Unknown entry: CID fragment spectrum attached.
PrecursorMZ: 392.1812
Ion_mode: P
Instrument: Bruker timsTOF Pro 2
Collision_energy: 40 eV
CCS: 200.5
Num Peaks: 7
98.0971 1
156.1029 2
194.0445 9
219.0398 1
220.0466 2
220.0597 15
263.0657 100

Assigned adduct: [M+H]+. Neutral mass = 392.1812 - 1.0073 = 391.1739 Da.
Filtering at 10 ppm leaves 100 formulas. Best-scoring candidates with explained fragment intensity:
C19H25N3O6 -1.1 ppm, 100%
C13H26N7O5P +1.6 ppm, 98%
C20H26FN3O2S +2.4 ppm, 100%
Tie-break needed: C20H26FN3O2S = C19H25N3O6 on fragment coverage. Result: C20H26FN3O2S (+2.4 ppm, RDBE 9).
Proposed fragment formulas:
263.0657 C13H12FN2OS+, loss of C7H15NO
220.0597 C12H11FNS+, loss of C8H16N2O2
194.0445 C10H9FNS+, loss of C10H18N2O2
We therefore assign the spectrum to COCC1CCN(C(=O)NC(C)c2sc(-c3ccc(F)cc3)nc2C)CC1, a compound of formula C20H26FN3O2S.
